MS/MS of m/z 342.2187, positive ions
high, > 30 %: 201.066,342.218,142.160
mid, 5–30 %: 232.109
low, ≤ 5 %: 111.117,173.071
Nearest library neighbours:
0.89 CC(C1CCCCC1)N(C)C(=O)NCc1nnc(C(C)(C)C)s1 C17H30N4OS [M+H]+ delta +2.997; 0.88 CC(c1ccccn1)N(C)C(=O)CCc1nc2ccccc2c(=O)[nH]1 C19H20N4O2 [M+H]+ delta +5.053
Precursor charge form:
[M+H]+
Formula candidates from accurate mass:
C14H33Cl2N5 (+0.4 ppm), C20H27N3O2 (+3.2 ppm), C17H28F5N (-8.1 ppm); 27 CHNOPSFCl formulas within 10 ppm
Molecular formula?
C20H27N3O2
Fragmentation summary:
232.109 C12H14N3O2+; 201.066 C11H9N2O2+; 142.160 C9H20N+
SMILES:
CN(C(=O)CCc1nc2ccccc2c(=O)[nH]1)C1CCCCCCC1
MS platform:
Bruker timsTOF Pro 2
Energy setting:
20 eV
CCS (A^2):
189.2
